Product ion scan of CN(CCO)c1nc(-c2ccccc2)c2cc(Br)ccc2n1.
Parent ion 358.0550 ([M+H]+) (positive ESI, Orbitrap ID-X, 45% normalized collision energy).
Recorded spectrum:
high [30-100%]: [340.0440 [C17H15BrN3+]	299.0168]
mid [5-30%]: [314.0284 [C15H13BrN3+]	358.0545 [C17H17BrN3O+]	312.0129 [C15H11BrN3+]	220.0866	300.9968	58.0648 [C3H8N+]]
